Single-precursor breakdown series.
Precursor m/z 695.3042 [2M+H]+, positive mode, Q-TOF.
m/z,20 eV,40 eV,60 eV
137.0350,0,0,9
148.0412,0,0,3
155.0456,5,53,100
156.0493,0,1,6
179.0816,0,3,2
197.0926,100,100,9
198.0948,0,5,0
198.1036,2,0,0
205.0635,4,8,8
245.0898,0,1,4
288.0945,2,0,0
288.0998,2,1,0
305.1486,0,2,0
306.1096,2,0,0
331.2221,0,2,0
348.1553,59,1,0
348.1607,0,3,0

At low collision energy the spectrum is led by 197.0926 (C9H13N2O3+); at high energy, 155.0456 (C6H7N2O3+) takes over.
fragments	348.1553 C17H22N3O5+; 197.0926 C9H13N2O3+; 155.0456 C6H7N2O3+
formula	C17H21N3O5
smiles	CC1=C(C(=O)OC(C)C)C(c2ccc(OCC(N)=O)cc2)NC(=O)N1
